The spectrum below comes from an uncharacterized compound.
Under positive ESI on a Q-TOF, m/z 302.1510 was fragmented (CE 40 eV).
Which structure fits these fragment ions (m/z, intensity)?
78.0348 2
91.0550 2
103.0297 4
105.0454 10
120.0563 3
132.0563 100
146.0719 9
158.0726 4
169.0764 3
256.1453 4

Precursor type [M+H]+; M(neutral) = 302.1510 - 1.0073 = 301.1437 Da.
30 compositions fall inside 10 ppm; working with C16H19N3O3 (+3.6 ppm; RDBE 9).
Subformula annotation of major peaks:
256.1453 C15H18N3O+, loss of formic acid (or H2O + CO) (CH2O2)
169.0764 C11H9N2+, loss of C5H11NO3
158.0726 C9H8N3+, loss of C7H12O3
146.0719 C8H8N3+, loss of C8H12O3
132.0563 C7H6N3+, loss of C9H14O3
105.0454 C6H5N2+, loss of C10H15NO3
103.0297 C6H3N2+, loss of C10H17NO3
Cleavage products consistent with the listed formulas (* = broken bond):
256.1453 *C1CCC(C2CCN(c3ncccc3C#N)CC2)O1
105.0454 *c1ncccc1C#N
103.0297 *c1ncccc1C#N
Formula C16H19N3O3 - structure N#Cc1cccnc1N1CCC(C2CCC(C(=O)O)O2)CC1.
